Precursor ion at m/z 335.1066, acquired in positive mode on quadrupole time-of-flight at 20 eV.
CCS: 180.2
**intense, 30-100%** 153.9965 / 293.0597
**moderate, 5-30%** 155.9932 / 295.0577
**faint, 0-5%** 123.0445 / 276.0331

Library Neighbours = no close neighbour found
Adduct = [M+H]+
Formula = C16H18N2O4S
Fragments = 153.9965 C6H4NO2S+; 123.0445 C7H7O2+
Groups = amide; methoxy; benzene ring; thiophene
Name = N2-[5-methoxy-2-(propan-2-yloxy)phenyl]thiophene-2,4-dicarboxamide
Smiles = COc1ccc(OC(C)C)c(NC(=O)c2cc(C(N)=O)cs2)c1
